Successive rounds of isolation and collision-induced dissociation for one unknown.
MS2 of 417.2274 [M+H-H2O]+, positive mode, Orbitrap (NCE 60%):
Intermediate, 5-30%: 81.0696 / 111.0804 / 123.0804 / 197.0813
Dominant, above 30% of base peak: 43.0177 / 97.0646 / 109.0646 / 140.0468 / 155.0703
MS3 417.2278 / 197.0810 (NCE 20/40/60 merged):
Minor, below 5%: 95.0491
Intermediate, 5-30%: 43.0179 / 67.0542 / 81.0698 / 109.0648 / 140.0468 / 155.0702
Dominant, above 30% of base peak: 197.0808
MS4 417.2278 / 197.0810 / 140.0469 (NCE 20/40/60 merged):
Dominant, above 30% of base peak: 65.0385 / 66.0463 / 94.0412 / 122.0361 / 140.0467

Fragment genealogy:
C24H33O6+, minus C14H20O2 gives C10H13O4+, minus C3H5O gives C7H8O3+
Give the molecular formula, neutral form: C24H34O7
Which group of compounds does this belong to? Lipids and lipid-like molecules > Fatty Acyls > Fatty alcohols
What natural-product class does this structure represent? Polyketides > Linear polyketides
Structure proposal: COc1c(C)c(C(C)(O)C(O)C(C)=CC(C)=CC2(C)OC(C)C3(C)OC23)oc(=O)c1C
Name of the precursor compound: Verrucosidinol
Detected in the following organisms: Penicillium aurantiogriseum
